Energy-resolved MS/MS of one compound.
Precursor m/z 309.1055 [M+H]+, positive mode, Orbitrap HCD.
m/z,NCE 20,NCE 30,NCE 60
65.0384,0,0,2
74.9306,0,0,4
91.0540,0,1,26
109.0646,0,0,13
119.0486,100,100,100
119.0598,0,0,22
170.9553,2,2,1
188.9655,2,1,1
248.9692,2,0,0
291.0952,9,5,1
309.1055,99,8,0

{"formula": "C18H16N2OS", "smiles": "n1cc(Cc2ccccc2)sc1NC(=O)c1ccc(C)cc1"}
